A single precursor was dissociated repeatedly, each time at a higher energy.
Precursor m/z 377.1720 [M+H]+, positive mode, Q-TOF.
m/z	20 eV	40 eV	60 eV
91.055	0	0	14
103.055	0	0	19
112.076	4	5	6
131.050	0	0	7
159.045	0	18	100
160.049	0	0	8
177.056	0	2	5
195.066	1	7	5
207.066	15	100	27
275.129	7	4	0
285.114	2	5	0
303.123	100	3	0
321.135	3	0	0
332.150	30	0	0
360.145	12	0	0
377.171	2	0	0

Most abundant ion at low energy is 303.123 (C17H19O5+); at high energy it is 159.045 (C10H7O2+).
fragments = 360.145 C19H22NO6+, 332.150 C18H22NO5+, 303.123 C17H19O5+, 207.066 C11H11O4+, 159.045 C10H7O2+, 103.055 C8H7+, 91.055 C7H7+
formula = C19H24N2O6
smiles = COc1c(C)c2c(c(O)c1CC=C(C)CCC(=O)NCC(N)=O)C(=O)OC2
